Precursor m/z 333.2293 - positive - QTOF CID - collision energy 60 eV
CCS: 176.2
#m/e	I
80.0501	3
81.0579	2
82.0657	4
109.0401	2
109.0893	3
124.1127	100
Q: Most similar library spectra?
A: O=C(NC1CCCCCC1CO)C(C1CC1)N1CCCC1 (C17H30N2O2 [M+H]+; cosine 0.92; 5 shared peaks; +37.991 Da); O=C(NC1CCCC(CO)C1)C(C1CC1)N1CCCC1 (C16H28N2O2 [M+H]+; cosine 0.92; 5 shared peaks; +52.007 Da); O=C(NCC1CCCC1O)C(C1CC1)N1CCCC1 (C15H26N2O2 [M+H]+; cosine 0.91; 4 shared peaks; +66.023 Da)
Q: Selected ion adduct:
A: [M+H]+
Q: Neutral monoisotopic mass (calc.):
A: 332.2212
Q: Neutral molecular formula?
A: C18H28N4O2
Q: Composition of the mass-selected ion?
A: C18H29N4O2+
Q: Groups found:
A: amide, tertiary amine, morpholine, pyrrolidine, pyrazole
Q: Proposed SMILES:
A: Cn1cc(C2(C)CN(C(=O)C(C3CC3)N3CCCC3)CCO2)cn1
